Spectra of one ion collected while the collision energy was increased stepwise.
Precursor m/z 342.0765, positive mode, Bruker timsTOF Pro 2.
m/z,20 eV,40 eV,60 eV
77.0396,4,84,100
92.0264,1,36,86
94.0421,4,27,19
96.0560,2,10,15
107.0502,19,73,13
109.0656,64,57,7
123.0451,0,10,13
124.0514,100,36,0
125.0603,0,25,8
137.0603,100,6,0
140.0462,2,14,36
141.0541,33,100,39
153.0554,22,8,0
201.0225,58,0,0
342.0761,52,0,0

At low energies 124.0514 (C5H6N3O+) dominates the spectrum; 77.0396 (C6H5+) does so at high energies.
Adduct: [M+H]+
Formula: C13H15N3O6S
Smiles: COc1ccc(OC)c(S(=O)(=O)Nc2cc(C(=O)O)n(C)n2)c1
